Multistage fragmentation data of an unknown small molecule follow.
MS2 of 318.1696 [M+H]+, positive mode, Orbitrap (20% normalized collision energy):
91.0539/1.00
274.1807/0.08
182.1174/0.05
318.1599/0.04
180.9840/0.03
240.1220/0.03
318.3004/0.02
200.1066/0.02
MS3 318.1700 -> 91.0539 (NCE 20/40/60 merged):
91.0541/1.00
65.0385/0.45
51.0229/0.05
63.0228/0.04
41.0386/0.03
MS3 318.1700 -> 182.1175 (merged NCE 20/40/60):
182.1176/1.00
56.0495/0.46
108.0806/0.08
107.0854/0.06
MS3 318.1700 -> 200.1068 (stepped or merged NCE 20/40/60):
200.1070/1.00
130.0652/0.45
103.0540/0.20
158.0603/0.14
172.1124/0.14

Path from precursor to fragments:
C18H24NO4+ -(C11H17NO4)-> C7H7+
C18H24NO4+ -(C8H8O2)-> C10H16NO2+
C18H24NO4+ -(C5H10O3)-> C13H14NO+
formula	C18H23NO4
smiles	O=C(O)C1CC(C2CCN(C(=O)OCc3ccccc3)CC2)C1
